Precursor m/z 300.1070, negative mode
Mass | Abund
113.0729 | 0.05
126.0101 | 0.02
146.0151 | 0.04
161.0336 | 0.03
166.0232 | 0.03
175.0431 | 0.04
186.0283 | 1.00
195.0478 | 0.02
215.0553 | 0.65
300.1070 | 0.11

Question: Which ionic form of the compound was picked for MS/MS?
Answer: [M-H]-
Question: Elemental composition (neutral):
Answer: C12H14F3N5O
Question: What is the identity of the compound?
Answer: 3-(propan-2-yl)-1-{[6-(trifluoromethyl)-[1,2,4]triazolo[4,3-a]pyridin-3-yl]methyl}urea
Question: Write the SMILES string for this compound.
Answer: CC(C)NC(=O)NCc1nnc2ccc(C(F)(F)F)cn12
Question: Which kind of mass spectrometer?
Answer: Bruker timsTOF Pro 2
Question: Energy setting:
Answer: 20 eV
Question: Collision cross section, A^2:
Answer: 162.6
